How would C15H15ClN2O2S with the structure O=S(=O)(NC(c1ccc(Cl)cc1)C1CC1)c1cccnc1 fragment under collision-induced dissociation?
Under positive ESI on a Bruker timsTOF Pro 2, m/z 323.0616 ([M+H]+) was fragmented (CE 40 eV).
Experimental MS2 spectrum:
Moderate | 78.0339 / 80.0496 / 95.0369 / 96.0446 / 115.0548 / 125.0157 / 127.0548 / 128.0623 / 141.9960 / 144.0119 / 163.0313 / 165.0471 / 180.0577
Major | 79.0418 / 129.0704 / 130.0782 / 159.0231
CCS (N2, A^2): 169.1
